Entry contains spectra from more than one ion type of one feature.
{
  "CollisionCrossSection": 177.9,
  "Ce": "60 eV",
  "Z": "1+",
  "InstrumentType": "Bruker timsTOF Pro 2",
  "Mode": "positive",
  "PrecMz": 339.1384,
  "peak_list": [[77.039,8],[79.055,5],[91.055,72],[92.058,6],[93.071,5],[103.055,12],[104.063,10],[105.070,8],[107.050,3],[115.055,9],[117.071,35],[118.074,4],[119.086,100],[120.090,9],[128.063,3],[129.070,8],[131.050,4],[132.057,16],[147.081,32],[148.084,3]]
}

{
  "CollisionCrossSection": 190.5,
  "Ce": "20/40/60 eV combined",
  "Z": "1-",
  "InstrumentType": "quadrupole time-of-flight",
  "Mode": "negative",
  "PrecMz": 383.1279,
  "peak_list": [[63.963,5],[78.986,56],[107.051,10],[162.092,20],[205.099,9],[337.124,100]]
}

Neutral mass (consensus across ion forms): 338.1311 from 339.1384 as [M+H]+; 338.1297 from 383.1279 as [M+HCOO]-
formula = C16H22N2O4S
fragments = from the [M+H]+ precursor, 147.081 C10H11O+; 132.057 C9H8O+; 119.086 C9H11+; 117.071 C9H9+; 91.055 C7H7+
smiles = Cc1cccc2c1OCCC2NC(=O)N1CCC(S(C)(=O)=O)C1
name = 3-methanesulfonyl-N-[(4S)-8-methyl-3,4-dihydro-2H-1-benzopyran-4-yl]pyrrolidine-1-carboxamide
